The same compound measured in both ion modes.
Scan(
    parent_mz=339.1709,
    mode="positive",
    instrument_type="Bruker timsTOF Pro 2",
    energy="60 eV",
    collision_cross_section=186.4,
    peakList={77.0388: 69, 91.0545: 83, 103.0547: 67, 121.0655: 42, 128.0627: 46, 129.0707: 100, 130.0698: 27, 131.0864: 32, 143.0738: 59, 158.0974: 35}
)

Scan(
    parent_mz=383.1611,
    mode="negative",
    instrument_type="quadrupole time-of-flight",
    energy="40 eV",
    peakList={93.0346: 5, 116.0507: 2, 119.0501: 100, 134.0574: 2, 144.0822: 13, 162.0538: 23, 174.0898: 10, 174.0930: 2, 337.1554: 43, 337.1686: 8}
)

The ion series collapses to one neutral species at 338.1636 from 339.1709 as [M+H]+; 338.1629 from 383.1611 as [M+HCOO]-.
{"formula": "C20H22N2O3", "fragments": "from the [M+HCOO]- precursor, 337.1554 C20H21N2O3-, 144.0822 C10H10N-, 119.0501 C8H7O-, 93.0346 C6H5O-", "smiles": "CC(NC(=O)N1CCC2(C1)OCc1ccccc12)c1cccc(O)c1"}
